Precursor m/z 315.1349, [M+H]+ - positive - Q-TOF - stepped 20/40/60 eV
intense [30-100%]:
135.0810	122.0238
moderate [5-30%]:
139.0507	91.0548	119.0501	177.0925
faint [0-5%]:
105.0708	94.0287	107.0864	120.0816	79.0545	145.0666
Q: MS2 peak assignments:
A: 177.0925 C11H13O2+, 139.0507 C6H7N2O2+, 135.0810 C9H11O+, 122.0238 C6H4NO2+, 105.0708 C8H9+, 94.0287 C5H4NO+, 91.0548 C7H7+
Q: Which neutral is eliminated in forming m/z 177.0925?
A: C6H6N2O2
Q: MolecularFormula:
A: C17H18N2O4
Q: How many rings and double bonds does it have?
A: 10
Q: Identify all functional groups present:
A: ester; amide; phenol; methoxy; benzene ring; pyridine
Q: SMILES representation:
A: COC(=O)CC(NC(=O)c1cccnc1O)c1ccc(C)cc1
Q: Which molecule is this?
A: methyl 3-[(2-hydroxypyridin-3-yl)formamido]-3-(4-methylphenyl)propanoate
